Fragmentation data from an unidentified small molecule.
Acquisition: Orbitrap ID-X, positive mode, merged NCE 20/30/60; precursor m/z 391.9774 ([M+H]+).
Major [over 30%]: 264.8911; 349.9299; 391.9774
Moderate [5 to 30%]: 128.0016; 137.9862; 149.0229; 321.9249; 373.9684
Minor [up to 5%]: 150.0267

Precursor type [M+H]+; M(neutral) = 391.9774 - 1.0073 = 390.9701 Da.
Allowing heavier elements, C11H11ClIN5O fits at +1.1 ppm (RDBE 8).
Fragment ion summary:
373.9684 C11H10ClIN5+, loss of water (H2O)
349.9299 C8H6ClIN5O+, loss of propene (C3H6)
264.8911 C7H3ClIO+, loss of C4H9N5
Candidate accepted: CCCn1nnc(NC(=O)c2cc(I)ccc2Cl)n1, C11H11ClIN5O.
